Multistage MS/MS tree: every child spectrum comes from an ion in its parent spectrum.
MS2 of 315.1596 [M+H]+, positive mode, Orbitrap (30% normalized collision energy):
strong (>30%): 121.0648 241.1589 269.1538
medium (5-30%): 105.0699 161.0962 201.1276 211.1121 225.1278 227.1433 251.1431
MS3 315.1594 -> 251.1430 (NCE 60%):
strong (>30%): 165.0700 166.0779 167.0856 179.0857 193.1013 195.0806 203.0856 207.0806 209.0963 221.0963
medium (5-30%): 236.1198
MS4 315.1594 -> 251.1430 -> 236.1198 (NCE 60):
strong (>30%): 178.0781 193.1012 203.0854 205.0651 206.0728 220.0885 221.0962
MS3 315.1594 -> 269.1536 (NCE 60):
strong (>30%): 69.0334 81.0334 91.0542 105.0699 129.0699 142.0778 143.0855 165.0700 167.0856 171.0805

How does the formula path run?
C19H23O4+ -(CH4O3)-> C18H19O+ -(CH3)-> C17H16O+
C19H23O4+ -(CH2O2)-> C18H21O2+
1. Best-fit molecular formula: C19H22O4
2. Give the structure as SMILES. CC1=CC(=O)CC2C1CCC(C)C21COC(c2ccoc2)C1=O
3. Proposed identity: cis-Dehydrocrotonin
